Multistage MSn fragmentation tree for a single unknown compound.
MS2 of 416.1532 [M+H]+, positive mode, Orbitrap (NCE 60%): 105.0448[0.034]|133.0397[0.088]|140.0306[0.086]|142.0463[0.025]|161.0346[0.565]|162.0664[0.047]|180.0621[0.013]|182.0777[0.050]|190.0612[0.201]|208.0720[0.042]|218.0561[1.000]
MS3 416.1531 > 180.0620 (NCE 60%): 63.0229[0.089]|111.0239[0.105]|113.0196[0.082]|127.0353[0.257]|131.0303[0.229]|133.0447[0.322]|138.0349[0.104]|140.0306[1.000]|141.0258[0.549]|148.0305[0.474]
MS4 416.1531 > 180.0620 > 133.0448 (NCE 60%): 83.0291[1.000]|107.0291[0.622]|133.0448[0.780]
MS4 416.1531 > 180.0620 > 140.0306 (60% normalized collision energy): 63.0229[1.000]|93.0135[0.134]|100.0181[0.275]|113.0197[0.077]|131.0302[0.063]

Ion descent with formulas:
C20H20F2N5O3+ -(C10H12N4O3)-> C10H8F2N+ -(CH2FN)-> C9H6F+
C20H20F2N5O3+ -(C10H12N4O3)-> C10H8F2N+ -(C3H4)-> C7H4F2N+
1. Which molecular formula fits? C20H19F2N5O3
2. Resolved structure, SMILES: C1CC(NC(=O)c2cnc3c(c2)c(=O)n(C)c(=O)n3C)CN1c1ccc(F)cc1F
